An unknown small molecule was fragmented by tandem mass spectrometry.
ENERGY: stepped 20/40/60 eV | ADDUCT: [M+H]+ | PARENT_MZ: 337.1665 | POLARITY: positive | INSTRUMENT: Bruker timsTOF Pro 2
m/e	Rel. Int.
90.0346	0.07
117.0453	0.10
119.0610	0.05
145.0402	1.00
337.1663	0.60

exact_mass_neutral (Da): 336.1586. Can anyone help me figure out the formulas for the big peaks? 145.0402 C8H5N2O+; 119.0610 C7H7N2+; 117.0453 C7H5N2+; 90.0346 C6H4N+. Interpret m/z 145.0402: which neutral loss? C11H16N2O. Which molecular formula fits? C19H20N4O2. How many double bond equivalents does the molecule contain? 12. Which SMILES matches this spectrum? CC(C)CC(=O)Nc1ccc(NC(=O)c2cnn3ccccc23)cc1. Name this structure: N-[4-(3-methylbutanamido)phenyl]pyrazolo[1,5-a]pyridine-3-carboxamide.
